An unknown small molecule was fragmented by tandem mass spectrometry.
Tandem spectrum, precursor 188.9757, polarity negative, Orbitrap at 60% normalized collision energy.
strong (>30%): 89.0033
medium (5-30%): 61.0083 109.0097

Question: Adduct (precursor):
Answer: [M-H]-
Question: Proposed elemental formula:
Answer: C7H4ClFO3
Question: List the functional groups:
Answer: carboxylic acid, phenol, benzene ring, aryl fluoride, aryl chloride
Question: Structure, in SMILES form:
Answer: O=C(O)c1cc(F)cc(Cl)c1O
